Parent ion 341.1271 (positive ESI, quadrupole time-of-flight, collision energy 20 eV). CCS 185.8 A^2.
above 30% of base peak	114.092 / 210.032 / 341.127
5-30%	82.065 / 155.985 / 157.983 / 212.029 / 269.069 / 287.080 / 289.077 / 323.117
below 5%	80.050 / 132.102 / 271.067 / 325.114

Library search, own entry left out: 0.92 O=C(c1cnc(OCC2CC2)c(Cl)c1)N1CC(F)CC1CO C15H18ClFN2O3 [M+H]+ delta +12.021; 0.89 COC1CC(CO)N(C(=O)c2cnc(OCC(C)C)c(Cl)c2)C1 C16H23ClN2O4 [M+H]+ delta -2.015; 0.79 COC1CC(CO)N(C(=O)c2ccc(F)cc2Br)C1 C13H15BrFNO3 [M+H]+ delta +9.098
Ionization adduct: [M+H]+
Monoisotopic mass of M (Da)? 340.1190
Which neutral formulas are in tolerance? C16H21ClN2O4 (+2.5 ppm), C14H23ClF2N2OS (+3.1 ppm), C11H21ClF4N2O3 (+6.3 ppm), C9H18ClFN8O3 (+7.0 ppm); 71 CHNOPSFCl formulas within 10 ppm
Which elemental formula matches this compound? C16H21ClN2O4
Assign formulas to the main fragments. 210.032 C10H9ClNO2+, 155.985 C6H3ClNO2+, 114.092 C6H12NO+
So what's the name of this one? [(2S,4S)-1-[5-chloro-6-(cyclopropylmethoxy)pyridine-3-carbonyl]-4-methoxypyrrolidin-2-yl]methanol
Structure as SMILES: COC1CC(CO)N(C(=O)c2cnc(OCC3CC3)c(Cl)c2)C1
